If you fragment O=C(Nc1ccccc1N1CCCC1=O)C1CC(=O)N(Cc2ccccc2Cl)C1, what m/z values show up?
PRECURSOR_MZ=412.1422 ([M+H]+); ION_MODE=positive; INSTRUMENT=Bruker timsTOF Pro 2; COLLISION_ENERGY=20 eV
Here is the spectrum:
strong [> 30 %]: 159.092 [C10H11N2+]; 177.103 [C10H13N2O+]; 412.143 [C22H23ClN3O3+]
medium [5–30 %]: 125.015 [C7H6Cl+]; 154.042 [C8H9ClN+]; 259.108 [C14H15N2O3+]; 283.100 [C17H16ClN2+]; 394.134 [C22H21ClN3O2+]
CCS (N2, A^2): 188.3
